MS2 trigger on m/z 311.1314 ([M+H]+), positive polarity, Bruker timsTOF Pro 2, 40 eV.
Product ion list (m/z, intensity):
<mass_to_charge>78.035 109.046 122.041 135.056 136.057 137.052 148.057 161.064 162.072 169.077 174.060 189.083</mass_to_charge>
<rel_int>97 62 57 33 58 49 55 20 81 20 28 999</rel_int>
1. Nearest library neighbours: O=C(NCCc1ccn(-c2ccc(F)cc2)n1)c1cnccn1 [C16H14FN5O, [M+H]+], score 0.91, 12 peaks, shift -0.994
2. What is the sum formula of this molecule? C17H15FN4O
3. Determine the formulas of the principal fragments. 189.083 C11H10FN2+, 135.056 C7H7N2O+, 109.046 C7H6F+
4. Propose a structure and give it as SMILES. O=C(NCCc1ccn(-c2ccc(F)cc2)n1)c1ccccn1
